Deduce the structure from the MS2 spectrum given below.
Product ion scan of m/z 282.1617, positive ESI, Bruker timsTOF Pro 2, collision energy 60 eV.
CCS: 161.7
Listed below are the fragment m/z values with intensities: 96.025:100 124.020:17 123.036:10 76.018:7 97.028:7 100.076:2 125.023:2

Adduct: [M+H]+
Diagnostic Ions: 100.076 = methylene-morpholinium
Formula: C14H20FN3O2
Groups: amide; tertiary amine; pyridine; morpholine; aryl fluoride
Smiles: C1CN(CC(C)CNC(=O)c2ccc(F)cn2)CCO1
